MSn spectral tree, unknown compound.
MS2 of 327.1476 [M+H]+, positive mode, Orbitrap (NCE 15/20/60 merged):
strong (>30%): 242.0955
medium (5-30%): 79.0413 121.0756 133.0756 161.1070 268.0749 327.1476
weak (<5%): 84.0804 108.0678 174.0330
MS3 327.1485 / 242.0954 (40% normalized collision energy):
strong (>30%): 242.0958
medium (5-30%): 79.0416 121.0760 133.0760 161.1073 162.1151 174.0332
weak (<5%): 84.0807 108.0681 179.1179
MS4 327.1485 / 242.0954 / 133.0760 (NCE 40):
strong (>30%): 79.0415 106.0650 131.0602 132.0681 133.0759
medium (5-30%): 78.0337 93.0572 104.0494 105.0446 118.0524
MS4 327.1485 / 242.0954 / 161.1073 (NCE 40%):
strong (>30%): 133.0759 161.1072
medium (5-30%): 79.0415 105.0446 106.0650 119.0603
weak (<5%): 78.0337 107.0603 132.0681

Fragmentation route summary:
C14H23N4O3S+, minus C4H7NO gives C10H16N3O2S+, minus C2H7NO2S gives C8H9N2+
C14H23N4O3S+, minus C4H7NO gives C10H16N3O2S+, minus H3NO2S gives C10H13N2+
{"formula": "C14H22N4O3S", "smiles": "CC(C)NC(=O)NS(=O)(=O)c1cnccc1N1CCCCC1"}
